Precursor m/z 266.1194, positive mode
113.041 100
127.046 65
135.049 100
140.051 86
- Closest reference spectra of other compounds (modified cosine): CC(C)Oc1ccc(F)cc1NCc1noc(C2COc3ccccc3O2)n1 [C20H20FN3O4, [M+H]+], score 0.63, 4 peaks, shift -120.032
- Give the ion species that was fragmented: [M+H-CH3OH]+
- Monoisotopic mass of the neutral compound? 297.1376
- Empirical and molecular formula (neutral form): C15H20FNO4
- Precursor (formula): C14H17FNO3+
- What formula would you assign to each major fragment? 140.051 C7H7FNO+; 135.049 C8H6FN+; 113.041 C6H6FO+
- 2D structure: COC(=O)CCC(=O)N(c1ccc(OC)c(F)c1)C(C)C
- Instrument: Bruker timsTOF Pro 2
- Energy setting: 60 eV
- Collision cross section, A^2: 159.2
